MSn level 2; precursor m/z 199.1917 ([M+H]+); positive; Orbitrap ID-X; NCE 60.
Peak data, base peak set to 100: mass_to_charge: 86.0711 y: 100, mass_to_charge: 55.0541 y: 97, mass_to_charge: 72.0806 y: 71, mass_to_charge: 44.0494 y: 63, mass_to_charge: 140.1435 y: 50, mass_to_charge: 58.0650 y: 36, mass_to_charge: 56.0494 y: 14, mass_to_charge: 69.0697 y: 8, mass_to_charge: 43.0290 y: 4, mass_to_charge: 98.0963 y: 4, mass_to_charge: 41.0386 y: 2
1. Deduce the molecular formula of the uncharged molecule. C10H22N4
2. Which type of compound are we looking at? Organonitrogen compounds / Guanidines
3. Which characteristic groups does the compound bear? tertiary amine, guanidine, long alkyl chain
4. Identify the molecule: guanethidine sulfate
5. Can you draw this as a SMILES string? NC(N)=NCCN1CCCCCCC1
